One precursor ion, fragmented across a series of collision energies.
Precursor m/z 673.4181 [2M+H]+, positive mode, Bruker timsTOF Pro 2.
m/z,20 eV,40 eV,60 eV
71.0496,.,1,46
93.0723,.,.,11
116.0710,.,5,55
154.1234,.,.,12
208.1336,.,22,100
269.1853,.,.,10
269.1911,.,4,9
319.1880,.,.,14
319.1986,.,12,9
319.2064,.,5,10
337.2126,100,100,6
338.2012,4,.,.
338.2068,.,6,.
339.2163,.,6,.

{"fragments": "337.2126 C18H29N2O4+; 116.0710 C5H10NO2+; 93.0723 C7H9+; 71.0496 C4H7O+", "formula": "C18H28N2O4", "smiles": "C1(C(=O)NC2CCC3(CC2)CN(C(=O)C2CC2)CCO3)CCCO1"}
